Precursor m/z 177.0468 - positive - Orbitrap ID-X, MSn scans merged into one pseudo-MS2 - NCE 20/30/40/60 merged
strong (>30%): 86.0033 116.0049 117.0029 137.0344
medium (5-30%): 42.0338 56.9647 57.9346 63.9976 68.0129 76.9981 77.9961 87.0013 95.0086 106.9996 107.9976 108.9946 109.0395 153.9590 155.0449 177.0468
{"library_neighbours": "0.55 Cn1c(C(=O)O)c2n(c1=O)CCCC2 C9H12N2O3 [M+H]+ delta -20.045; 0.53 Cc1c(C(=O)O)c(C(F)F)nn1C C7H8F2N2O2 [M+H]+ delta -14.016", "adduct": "[M+H]+", "neutral_mass": "176.0397", "formula": "C6H6F2N2O2", "precursor_ion": "C6H7F2N2O2+", "fragments": "137.0344 C6H5N2O2+, 109.0395 C5H5N2O+, 106.9996 C5HNO2+", "rdbe": "4", "smiles": "Cc1[nH]nc(C(F)F)c1C(=O)O"}
